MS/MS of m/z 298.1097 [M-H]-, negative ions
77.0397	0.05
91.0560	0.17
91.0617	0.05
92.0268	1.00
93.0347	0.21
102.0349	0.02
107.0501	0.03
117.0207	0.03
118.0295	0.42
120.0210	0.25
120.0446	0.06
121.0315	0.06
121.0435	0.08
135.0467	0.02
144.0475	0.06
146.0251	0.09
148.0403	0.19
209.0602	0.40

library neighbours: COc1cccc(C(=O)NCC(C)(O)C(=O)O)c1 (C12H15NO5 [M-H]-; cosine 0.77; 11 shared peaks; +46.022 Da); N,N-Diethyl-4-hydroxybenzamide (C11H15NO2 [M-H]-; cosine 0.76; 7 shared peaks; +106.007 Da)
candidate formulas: C10H14F5N5 (+0.1 ppm), C18H13N5 (-0.4 ppm), C17H17NO4 (+4.1 ppm), C9H22ClN5O2S (-4.3 ppm); 32 CHNOPSFCl formulas within 10 ppm
formula: C17H17NO4
fragments: 148.0403 C8H6NO2-; 146.0251 C8H4NO2-; 120.0446 C7H6NO-; 120.0210 C7H4O2-; 118.0295 C7H4NO-; 93.0347 C6H5O-; 92.0268 C6H4O-; 91.0560 C7H7-
smiles: c1cc(C(=O)NCCc2cccc(C(=O)O)c2)ccc1OC
instrument: Bruker timsTOF Pro 2
collision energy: 60 eV
ccs: 174.0
